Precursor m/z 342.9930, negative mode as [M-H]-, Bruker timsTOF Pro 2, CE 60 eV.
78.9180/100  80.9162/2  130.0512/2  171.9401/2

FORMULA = C12H13BrN2O5
FRAGMENTS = 78.9180 Br-
DIAGNOSTIC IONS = 78.9180 = bromide
SMILES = O=C(Cn1cc(Br)ccc1=O)N1CCOCC1C(=O)O
